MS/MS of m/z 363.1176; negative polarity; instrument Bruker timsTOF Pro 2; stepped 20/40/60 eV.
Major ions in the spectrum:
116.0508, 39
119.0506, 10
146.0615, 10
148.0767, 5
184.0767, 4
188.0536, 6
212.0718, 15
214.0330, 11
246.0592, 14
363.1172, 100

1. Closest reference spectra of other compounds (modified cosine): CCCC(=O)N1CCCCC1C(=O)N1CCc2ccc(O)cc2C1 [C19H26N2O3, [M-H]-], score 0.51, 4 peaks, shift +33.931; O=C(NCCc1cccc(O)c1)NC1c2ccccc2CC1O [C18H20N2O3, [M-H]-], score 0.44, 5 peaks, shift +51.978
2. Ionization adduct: [M-H]-
3. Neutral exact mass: 364.1245
4. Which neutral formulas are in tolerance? C21H20N2O2S (+0.9 ppm), C14H20N8S2 (-1.0 ppm), C16H18ClFN6O (+9.4 ppm); 116 CHNOPSFCl formulas within 10 ppm
5. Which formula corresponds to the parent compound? C21H20N2O2S
6. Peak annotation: 214.0330 C12H8NOS-; 119.0506 C8H7O-; 116.0508 C8H6N-
7. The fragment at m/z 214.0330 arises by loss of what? C9H11NO
8. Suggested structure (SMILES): O=C(Cc1csc(Cc2ccccc2)n1)N1CCc2ccc(O)cc2C1
9. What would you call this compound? 2-(2-benzyl-1,3-thiazol-4-yl)-1-(7-hydroxy-1,2,3,4-tetrahydroisoquinolin-2-yl)ethan-1-one
